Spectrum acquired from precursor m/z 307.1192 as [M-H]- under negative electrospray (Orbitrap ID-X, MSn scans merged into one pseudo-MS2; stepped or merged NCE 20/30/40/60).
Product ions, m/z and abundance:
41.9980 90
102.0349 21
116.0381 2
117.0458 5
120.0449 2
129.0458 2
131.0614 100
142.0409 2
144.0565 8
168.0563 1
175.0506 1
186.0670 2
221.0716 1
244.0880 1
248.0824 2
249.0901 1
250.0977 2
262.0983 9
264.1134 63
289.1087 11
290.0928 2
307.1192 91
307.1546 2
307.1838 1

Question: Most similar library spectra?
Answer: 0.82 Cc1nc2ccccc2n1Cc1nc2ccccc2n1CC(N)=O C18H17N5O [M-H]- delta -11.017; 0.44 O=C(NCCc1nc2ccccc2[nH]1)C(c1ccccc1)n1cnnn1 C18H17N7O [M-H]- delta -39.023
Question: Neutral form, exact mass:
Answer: 308.1273
Question: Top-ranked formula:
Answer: C17H16N4O2
Question: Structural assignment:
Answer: O=C(N)Cn1c(CNC(=O)c2ccccc2)nc2ccccc21
